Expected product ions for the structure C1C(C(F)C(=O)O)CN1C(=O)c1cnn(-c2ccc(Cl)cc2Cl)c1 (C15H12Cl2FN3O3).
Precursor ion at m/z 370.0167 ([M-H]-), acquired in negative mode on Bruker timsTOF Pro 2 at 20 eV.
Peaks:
279.0099 999
306.0204 499
270.0446 413
292.0057 392
370.0187 390
210.9837 337
350.0071 333
243.0322 189
159.0210 76
291.9962 71
145.0398 71
234.0675 47
253.9910 45
226.9760 44
133.0393 43
